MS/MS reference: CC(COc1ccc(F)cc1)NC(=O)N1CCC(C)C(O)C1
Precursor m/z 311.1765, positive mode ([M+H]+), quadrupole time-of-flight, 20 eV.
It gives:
big peaks [over 30%]: 98.097; 142.087; 311.177 | mid-size peaks [5 to 30%]: 116.108; 170.098; 199.145
